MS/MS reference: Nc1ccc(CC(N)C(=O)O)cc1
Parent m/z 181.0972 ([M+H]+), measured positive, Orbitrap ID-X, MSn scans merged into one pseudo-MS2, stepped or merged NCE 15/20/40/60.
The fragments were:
[(51.0230, 0.20) / (77.0385, 0.22) / (94.0651, 0.56) / (95.0491, 0.24) / (118.0650, 0.19) / (119.0729, 0.13) / (122.0600, 1.00) / (164.0706, 0.53)]
